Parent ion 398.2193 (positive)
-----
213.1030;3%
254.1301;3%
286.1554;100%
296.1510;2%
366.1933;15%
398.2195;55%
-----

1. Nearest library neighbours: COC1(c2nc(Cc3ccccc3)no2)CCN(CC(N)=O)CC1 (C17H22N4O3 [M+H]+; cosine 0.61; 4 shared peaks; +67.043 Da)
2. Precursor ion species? [M+H]+
3. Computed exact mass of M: 397.2114
4. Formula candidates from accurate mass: C21H27N5O3 (+1.6 ppm), C13H32ClN9OS (-4.7 ppm), C21H27F4N3 (-5.3 ppm), C19H37Cl2NO3 (-7.6 ppm); 55 CHNOPSFCl formulas within 10 ppm
5. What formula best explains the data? C21H27N5O3
6. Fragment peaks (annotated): 366.1933 C20H24N5O2+, 286.1554 C16H20N3O2+, 254.1301 C15H16N3O+
7. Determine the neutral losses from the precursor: CH4O (methanol) to 366.1933
8. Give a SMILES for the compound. CCCc1nc(CN2CCC(OC)(c3nc(Cc4ccccc4)no3)CC2)no1
9. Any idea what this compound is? 4-(3-benzyl-1,2,4-oxadiazol-5-yl)-4-methoxy-1-[(5-propyl-1,2,4-oxadiazol-3-yl)methyl]piperidine
10. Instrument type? Bruker timsTOF Pro 2
11. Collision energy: 20 eV
12. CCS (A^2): 197.1
